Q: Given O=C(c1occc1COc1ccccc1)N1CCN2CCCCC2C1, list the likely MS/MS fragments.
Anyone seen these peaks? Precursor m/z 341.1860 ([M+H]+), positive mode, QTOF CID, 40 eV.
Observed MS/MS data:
         m/z        Abund
-------------------------
    247.1448            6
    204.1026            2
    201.0553            4
    173.0604            6
    152.0712            5
    145.0653            3
    138.1157          100
    137.1079           76
    123.0921            3
    120.0815            3
    109.0291           34
     96.0813            3
Ion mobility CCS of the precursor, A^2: 172.2
